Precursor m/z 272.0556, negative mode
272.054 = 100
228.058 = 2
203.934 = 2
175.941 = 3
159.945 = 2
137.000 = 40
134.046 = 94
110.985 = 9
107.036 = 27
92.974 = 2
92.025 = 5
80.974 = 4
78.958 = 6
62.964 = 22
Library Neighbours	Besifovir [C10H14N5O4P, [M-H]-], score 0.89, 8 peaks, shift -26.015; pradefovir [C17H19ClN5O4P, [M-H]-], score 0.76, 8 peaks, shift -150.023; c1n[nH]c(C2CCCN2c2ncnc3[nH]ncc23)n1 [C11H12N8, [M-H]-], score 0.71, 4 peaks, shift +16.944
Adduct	[M-H]-
Formula	C8H12N5O4P
Fragments	110.985 CH4O4P-, 80.974 H2O3P-, 78.958 O3P-, 62.964 O2P-
Rdbe	6
Class	Purines and purine derivatives
Smiles	c12ncn(CCOCP(=O)(O)O)c1ncnc2N
Name	Adefovir
Instrument	Orbitrap ID-X
Collision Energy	stepped or merged NCE 20/30/60
